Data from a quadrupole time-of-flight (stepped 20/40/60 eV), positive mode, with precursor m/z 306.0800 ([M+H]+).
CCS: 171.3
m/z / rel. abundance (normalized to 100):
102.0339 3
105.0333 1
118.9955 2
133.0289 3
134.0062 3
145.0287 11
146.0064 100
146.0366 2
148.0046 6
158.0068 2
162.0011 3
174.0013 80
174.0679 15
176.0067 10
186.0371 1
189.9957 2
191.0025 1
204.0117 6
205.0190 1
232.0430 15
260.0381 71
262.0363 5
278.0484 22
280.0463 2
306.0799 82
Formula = C15H15NO4S
Smiles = CCOC(=O)c1nc(-c2ccc3c(c2)OCCCO3)cs1
